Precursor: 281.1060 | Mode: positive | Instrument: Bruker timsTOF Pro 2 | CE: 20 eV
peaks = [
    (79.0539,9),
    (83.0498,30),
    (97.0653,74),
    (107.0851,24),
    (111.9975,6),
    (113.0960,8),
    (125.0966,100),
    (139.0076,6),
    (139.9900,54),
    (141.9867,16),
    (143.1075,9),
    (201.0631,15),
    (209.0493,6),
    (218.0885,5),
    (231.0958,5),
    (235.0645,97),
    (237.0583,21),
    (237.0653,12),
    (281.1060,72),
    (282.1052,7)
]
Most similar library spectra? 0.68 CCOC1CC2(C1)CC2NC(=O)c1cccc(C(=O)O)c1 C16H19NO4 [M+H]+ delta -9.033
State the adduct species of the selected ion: [M+H]+
Elemental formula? C14H17ClN2O2
Structure, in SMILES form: O=C(c1ccc(Cl)cc1NC(C)=O)N1CCCCC1
